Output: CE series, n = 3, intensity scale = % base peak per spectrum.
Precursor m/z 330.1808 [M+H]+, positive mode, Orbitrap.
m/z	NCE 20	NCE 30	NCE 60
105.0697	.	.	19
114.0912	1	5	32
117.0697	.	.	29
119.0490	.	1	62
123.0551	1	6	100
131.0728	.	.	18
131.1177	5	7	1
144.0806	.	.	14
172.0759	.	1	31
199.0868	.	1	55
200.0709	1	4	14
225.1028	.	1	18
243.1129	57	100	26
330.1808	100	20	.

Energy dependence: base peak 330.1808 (C18H24N3O3+) at low CE -> 123.0551 (C6H7N2O+) at high CE.
Question: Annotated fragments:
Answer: 243.1129 C14H15N2O2+, 225.1028 C14H13N2O+, 200.0709 C12H10NO2+, 199.0868 C12H11N2O+, 172.0759 C11H10NO+, 144.0806 C10H10N+, 131.0728 C9H9N+, 123.0551 C6H7N2O+
Question: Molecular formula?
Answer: C18H23N3O3
Question: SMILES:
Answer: Cc1ccc(-c2cc(CC(=O)NCCN3CCOCC3)no2)cc1
